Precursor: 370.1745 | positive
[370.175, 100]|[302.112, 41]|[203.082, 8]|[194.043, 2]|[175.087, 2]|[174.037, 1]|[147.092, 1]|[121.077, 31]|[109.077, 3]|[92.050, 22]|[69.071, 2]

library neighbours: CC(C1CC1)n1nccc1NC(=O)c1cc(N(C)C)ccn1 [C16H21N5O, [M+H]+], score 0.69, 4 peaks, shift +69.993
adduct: [M+H]+
neutral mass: 369.1664
formula: C18H22F3N3O2
fragments: 302.112 C13H15F3N3O2+; 203.082 C11H11N2O2+; 121.077 C7H9N2+
smiles: C(=O)(C1CC(=O)N(Cc2ccccn2)C1)N(CC(F)(F)F)C(C)C1CC1
instrument: Bruker timsTOF Pro 2
collision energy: 20/40/60 eV combined
ccs: 180.6
